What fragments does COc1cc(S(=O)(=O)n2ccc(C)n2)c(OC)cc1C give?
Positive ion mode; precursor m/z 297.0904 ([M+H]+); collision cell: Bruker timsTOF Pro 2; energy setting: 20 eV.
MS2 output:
151.076	1.00 (C9H11O2+)
123.081	0.88 (C8H11O+)
167.071	0.53
215.038	0.40 (C9H11O4S+)
121.065	0.29 (C8H9O+)
91.055	0.17 (C7H7+)
139.076	0.12 (C8H11O2+)
119.049	0.11 (C8H7O+)
149.072	0.07
108.057	0.04 (C7H8O+)
93.071	0.04 (C7H9+)
297.091	0.03 (C13H17N2O4S+)
77.039	0.02 (C6H5+)
CCS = 161.9
